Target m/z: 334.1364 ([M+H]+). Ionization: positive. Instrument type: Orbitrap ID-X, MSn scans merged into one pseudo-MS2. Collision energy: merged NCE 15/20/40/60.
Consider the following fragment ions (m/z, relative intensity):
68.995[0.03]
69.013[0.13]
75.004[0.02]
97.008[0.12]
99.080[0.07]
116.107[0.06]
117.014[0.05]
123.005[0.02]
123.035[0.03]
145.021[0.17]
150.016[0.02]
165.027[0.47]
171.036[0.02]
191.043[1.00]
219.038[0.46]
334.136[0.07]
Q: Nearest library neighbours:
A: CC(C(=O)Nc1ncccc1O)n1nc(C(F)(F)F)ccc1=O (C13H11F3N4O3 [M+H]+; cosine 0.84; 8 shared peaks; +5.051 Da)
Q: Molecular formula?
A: C14H18F3N3O3
Q: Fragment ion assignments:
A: 219.038 C8H6F3N2O2+, 191.043 C7H6F3N2O+, 165.027 C5H4F3N2O+
Q: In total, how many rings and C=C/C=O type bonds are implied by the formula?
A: 6
Q: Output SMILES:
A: CC(C(=O)NCC1CCOCC1)n1nc(C(F)(F)F)ccc1=O
